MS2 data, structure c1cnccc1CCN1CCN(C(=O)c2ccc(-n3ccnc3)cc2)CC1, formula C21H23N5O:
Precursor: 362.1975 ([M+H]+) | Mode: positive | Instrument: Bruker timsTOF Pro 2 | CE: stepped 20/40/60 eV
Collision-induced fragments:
major, above 30% of base peak	269.140 [C15H17N4O+]; 171.055 [C10H7N2O+]; 143.060 [C9H7N2+]
moderate, 5-30%	362.197 [C21H24N5O+]; 214.099 [C12H12N3O+]
minor, below 5%	133.064; 117.057 [C8H7N+]; 335.187; 271.139; 89.040 [C7H5+]; 198.100; 158.083 [C10H10N2+]; 138.035; 79.053 [C6H7+]; 144.070 [C9H8N2+]
